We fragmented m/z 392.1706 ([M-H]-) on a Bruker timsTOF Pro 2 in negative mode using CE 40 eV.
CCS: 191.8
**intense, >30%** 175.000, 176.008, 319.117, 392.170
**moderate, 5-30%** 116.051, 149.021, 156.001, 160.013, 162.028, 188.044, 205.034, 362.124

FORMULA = C19H22F3N5O
SMILES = CCn1ncc(NC(=O)N2CCCN3c4ccccc4CC3C2)c1C(F)(F)F
